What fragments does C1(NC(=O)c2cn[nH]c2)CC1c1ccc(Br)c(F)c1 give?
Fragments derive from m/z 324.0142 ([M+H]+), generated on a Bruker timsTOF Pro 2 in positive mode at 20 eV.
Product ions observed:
mass: 95.024; abundance: 100
mass: 124.052; abundance: 3
mass: 134.054; abundance: 9
mass: 186.955; abundance: 2
mass: 212.971; abundance: 10
mass: 229.998; abundance: 77
mass: 324.015; abundance: 9
Collision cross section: 171.0
